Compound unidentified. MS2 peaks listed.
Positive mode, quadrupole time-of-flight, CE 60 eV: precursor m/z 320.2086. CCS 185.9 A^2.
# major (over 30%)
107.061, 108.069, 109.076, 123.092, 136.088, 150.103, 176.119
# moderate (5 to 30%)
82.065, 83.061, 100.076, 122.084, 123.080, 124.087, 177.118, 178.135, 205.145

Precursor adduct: [M+H]+
Q: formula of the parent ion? C16H26N5O2+
To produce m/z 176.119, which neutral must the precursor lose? C6H12N2O2
Which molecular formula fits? C16H25N5O2
What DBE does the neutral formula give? 7
Moieties: amide; tertiary amine; aniline nitrogen; piperazine; morpholine; pyrimidine
SMILES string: Cc1cc(N2CCN(CC(=O)N3CCOCC3)CC2)nc(C)n1
